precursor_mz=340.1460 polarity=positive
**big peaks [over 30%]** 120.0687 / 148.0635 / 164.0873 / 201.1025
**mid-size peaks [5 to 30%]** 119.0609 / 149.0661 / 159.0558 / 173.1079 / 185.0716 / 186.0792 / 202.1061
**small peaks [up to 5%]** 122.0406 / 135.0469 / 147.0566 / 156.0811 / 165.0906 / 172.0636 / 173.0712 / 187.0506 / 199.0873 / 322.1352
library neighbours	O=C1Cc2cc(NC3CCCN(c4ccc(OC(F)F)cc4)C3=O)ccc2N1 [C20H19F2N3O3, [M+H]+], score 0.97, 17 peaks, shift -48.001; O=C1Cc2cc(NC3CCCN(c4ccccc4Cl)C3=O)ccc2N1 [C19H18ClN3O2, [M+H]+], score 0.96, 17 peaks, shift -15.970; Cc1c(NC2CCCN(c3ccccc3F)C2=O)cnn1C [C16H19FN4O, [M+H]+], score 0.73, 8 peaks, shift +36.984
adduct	[M+H]+
formula	C19H18FN3O2
fragments	201.1025 C12H13N2O+; 186.0792 C11H10N2O+; 173.1079 C11H13N2+; 164.0873 C10H11FN+; 159.0558 C9H7N2O+; 148.0635 C8H8N2O+; 120.0687 C7H8N2+; 119.0609 C7H7N2+
smiles	O=C1Cc2cc(NC3CCCN(c4cccc(F)c4)C3=O)ccc2N1
instrument	Bruker timsTOF Pro 2
collision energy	40 eV
ccs	187.8
